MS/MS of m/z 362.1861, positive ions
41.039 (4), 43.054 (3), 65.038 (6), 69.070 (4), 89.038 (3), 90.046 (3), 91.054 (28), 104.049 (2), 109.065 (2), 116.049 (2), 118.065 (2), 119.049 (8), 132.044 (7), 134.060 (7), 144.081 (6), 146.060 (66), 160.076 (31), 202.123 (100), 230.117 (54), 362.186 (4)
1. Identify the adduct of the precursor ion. [M+H]+
2. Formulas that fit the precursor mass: C22H23N3O2 (-0.6 ppm), C14H25ClFN7O (-1.4 ppm), C19H24FN3O3 (-3.7 ppm); 25 CHNOPSFCl formulas within 5 ppm
3. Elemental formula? C22H23N3O2
4. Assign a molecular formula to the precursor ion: C22H24N3O2+
5. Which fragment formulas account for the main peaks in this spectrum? 230.117 C14H16NO2+; 202.123 C13H16NO+; 160.076 C10H10NO+; 146.060 C9H8NO+; 91.054 C7H7+
6. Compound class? Organic acids and derivatives > Carboxylic acids and derivatives > Amino acids, peptides, and analogues
7. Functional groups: amide, lactam, benzene ring, indole
8. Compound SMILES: CC(C)CC(C(=O)Nc1cccc2[nH]ccc12)N1Cc2ccccc2C1=O
9. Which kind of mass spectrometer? Orbitrap ID-X, MSn scans merged into one pseudo-MS2
10. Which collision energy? NCE 15/20/40/60 merged
